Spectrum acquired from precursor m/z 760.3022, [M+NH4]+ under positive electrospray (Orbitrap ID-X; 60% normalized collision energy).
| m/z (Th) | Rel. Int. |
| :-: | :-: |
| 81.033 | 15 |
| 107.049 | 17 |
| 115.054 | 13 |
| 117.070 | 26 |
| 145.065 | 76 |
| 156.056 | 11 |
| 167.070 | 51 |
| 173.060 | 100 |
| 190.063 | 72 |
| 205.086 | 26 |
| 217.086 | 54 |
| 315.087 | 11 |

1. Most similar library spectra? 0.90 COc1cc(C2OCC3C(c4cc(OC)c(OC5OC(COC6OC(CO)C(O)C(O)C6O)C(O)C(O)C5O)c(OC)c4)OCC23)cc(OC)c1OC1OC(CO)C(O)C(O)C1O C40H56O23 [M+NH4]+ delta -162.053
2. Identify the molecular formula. C34H46O18
3. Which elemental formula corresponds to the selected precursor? C34H50NO18+
4. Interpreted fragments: 217.086 C13H13O3+; 205.086 C12H13O3+; 190.063 C11H10O3+; 173.060 C11H9O2+; 167.070 C9H11O3+; 145.065 C10H9O+; 107.049 C7H7O+; 81.033 C5H5O+
5. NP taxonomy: Shikimates and Phenylpropanoids > Lignans
6. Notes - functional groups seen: alcohol, methoxy, glycoside, benzene ring
7. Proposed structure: C1(c2cc(OC)c(OC3OC(CO)C(O)C(O)C3O)c(OC)c2)OCC2C(c3cc(OC)c(OC4OC(CO)C(O)C(O)C4O)c(OC)c3)OCC12
8. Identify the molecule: Liriodendrin
9. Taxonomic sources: Eleutherococcus senticosus, Viscum album, among others
